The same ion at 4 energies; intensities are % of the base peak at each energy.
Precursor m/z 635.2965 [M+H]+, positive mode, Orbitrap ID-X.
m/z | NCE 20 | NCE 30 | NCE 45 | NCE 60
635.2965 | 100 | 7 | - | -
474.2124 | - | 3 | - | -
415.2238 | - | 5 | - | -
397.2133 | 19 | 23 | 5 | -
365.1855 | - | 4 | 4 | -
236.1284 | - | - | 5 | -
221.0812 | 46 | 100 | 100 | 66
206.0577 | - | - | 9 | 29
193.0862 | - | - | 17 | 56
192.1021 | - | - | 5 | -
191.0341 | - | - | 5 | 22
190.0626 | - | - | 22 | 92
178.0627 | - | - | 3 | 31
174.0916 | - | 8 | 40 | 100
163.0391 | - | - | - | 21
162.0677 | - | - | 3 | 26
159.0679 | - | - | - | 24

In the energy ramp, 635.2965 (C35H43N2O9+) starts as the base peak and 174.0916 (C11H12NO+) ends as it.
- Assign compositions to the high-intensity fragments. 397.2133 C23H29N2O4+; 221.0812 C12H13O4+; 206.0577 C11H10O4+; 193.0862 C11H13O3+; 191.0341 C10H7O4+; 190.0626 C11H10O3+; 178.0627 C10H10O3+; 174.0916 C11H12NO+
- So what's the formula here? C35H42N2O9
- Structural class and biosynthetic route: Alkaloids / Tryptophan alkaloids / Yohimbine-like alkaloids
- Report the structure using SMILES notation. COC(=O)C1C2CC3c4[nH]c5cc(OC)ccc5c4CCN3CC2CC(OC(=O)C=Cc2cc(OC)c(OC)c(OC)c2)C1OC
- Name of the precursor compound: rescinnamine
- Commonly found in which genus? Rauvolfia
